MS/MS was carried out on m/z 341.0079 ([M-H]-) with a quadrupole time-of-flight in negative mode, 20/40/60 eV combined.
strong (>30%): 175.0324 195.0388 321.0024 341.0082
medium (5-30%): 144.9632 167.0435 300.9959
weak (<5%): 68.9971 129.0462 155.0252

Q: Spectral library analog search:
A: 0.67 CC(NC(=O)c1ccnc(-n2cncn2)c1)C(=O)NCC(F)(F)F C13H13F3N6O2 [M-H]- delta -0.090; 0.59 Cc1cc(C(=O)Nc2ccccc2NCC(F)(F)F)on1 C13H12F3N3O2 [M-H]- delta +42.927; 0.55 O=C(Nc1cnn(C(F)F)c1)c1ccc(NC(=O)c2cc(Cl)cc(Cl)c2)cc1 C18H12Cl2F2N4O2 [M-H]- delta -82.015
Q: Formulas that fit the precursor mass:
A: C12H11Cl2F3N2O2 (+0.6 ppm), C10H7ClF4N4O3 (+2.6 ppm), C11H16FO5PS2 (-2.6 ppm), C16H5ClF2N4O (+9.3 ppm), C12H10ClF3O6 (+9.9 ppm); 137 CHNOPSFCl formulas within 10 ppm
Q: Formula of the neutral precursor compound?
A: C12H11Cl2F3N2O2
Q: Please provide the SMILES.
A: CC(NC(=O)c1cccc(Cl)c1Cl)C(=O)NCC(F)(F)F
